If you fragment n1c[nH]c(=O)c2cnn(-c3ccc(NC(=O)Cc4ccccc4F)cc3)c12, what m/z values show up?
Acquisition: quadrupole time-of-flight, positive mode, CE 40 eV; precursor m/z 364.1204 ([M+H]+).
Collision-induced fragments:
# m/z|int|annotation
109.0449|0.976|C7H6F+
134.0713|0.066|
146.0714|0.163|
156.0563|0.075|
172.0766|0.049|
173.0829|1.000|
174.0664|0.329|
184.0516|0.140|
200.0701|0.098|
201.0775|0.567|
228.0887|0.333|
291.1032|0.073|
309.1143|0.805|
310.0990|0.293|
337.1089|0.237|
364.1203|0.101|C19H15FN5O2+
CCS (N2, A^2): 194.7
